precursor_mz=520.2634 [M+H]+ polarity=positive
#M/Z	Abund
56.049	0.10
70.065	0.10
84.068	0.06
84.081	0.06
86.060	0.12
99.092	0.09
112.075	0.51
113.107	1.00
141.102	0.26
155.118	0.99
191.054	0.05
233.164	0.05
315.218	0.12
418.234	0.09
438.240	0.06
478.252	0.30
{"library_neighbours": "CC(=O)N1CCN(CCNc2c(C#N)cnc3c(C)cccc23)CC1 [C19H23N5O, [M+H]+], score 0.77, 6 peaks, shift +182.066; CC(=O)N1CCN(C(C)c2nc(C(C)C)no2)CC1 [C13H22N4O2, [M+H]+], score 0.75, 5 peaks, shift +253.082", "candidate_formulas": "C25H32F3N7O2 (-1.6 ppm), C20H41ClF2N5O4P (+1.6 ppm), C31H30FN7 (+2.8 ppm); 113 CHNOPSFCl formulas within 5 ppm", "formula": "C25H32F3N7O2", "fragments": "155.118 C8H15N2O+, 113.107 C6H13N2+, 112.075 C6H10NO+", "class": "Piperidines / Phenylpiperidines", "groups": "amide; tertiary amine; benzene ring; piperidine; piperazine; trifluoromethyl", "smiles": "CC(=O)N1CCN(CCOc2ccc(C3CCN(C4=Nn5c(nnc5C(F)(F)F)CC4)CC3)cc2)CC1", "instrument": "Orbitrap ID-X", "collision_energy": "45% (normalized)"}
